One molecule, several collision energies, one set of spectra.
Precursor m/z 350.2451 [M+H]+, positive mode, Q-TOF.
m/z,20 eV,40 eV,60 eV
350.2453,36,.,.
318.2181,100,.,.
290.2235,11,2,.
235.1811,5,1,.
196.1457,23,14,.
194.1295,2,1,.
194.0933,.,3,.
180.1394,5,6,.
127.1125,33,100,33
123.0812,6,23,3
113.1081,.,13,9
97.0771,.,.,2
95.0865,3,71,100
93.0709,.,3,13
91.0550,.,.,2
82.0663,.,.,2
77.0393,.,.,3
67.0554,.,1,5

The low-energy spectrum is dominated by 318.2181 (C18H28N3O2+), the high-energy spectrum by 95.0865 (C7H11+).
Fragment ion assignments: 318.2181 C18H28N3O2+, 290.2235 C17H28N3O+, 196.1457 C10H18N3O+, 127.1125 C8H15O+, 123.0812 C8H11O+, 113.1081 C6H13N2+, 95.0865 C7H11+, 93.0709 C7H9+. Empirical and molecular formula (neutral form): C19H31N3O3. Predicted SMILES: COC1(C(=O)N2CCCN(Cc3cc(C)on3)CC2)CCCCCC1.
